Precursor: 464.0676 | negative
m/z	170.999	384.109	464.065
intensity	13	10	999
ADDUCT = [M-H]-
FORMULA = C21H15N5O6S
GROUPS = nitro; sulfonic acid; benzene ring; pyrazole
SMILES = O=c1c(N=Nc2ccc(S(=O)(=O)O)cc2)c(-c2ccc([N+](=O)[O-])cc2)[nH]n1-c1ccccc1
NAME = PHPS1
INSTRUMENT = Orbitrap ID-X
COLLISION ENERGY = NCE 20%
